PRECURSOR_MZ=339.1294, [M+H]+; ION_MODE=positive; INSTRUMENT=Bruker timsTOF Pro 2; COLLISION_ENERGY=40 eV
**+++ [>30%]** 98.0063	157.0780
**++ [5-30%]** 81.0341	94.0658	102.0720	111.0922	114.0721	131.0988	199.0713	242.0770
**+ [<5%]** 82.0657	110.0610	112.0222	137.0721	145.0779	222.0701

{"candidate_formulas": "C10H22F4N4S2 (-0.2 ppm), C15H19FN4O2S (+2.5 ppm), C20H16F2N2O (-2.8 ppm), C10H14N10O4 (+6.4 ppm), C8H19F4N6O2P (-6.5 ppm); 72 CHNOPSFCl formulas within 10 ppm", "formula": "C15H19FN4O2S", "groups": "tertiary amine; urea; pyrrolidine; furan; thiazole", "smiles": "O=C(NCc1ccoc1)NCC1CC(F)CN1Cc1nccs1"}
